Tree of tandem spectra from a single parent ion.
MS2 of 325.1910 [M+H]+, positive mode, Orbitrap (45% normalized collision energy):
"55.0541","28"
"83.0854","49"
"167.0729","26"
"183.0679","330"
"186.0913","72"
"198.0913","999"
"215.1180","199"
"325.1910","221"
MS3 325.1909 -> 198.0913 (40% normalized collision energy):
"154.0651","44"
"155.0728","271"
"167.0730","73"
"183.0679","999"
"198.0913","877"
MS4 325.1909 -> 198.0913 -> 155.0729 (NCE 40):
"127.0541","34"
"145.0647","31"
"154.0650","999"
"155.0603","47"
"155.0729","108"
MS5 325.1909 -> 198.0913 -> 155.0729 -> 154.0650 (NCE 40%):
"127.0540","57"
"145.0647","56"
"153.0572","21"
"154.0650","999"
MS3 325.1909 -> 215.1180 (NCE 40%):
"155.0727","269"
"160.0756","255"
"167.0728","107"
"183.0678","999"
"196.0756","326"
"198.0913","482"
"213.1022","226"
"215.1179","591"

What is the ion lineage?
C20H25N2O2+ -(C7H13NO)-> C13H12NO+ -(C2H3O)-> C11H9N+ -(H)-> C11H8N+
C20H25N2O2+ -(C7H10O)-> C13H15N2O+
Formula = C20H24N2O2
Smiles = c1(-c2ccc(OC)cc2)ncccc1CNC(=O)CC1CCCC1
Name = 2-CYCLOPENTYL-N-{[2-(4-METHOXYPHENYL)PYRIDIN-3-YL]METHYL}ACETAMIDE
